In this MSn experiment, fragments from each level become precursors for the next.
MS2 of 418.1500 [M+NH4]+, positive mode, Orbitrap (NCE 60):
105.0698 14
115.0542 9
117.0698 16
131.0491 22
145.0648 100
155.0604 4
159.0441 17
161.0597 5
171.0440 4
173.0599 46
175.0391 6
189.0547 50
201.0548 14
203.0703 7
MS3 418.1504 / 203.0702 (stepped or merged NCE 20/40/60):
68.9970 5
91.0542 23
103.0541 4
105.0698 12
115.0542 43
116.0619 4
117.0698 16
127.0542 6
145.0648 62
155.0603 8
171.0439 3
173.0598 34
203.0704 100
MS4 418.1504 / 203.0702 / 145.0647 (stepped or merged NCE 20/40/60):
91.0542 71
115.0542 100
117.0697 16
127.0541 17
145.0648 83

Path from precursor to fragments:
C21H24NO8+, minus C9H13NO5 gives C12H11O3+, minus C2H2O2 gives C10H9O+
Formula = C21H20O8
Class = Lignans, neolignans and related compounds / Lignan lactones
Np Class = Shikimates and Phenylpropanoids; Lignans; Arylnaphthalene and aryltetralin lignans
Smiles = COc1cc(C2c3cc4c(c(O)c3CC3COC(=O)C32)OCO4)cc(OC)c1O
Name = 4-hydroxy-9-(4-hydroxy-3,5-dimethoxy-phenyl)-5a,6,8a,9-tetrahydro-5H-isobenzofuro[6,5-f][1,3]benzodioxol-8-one
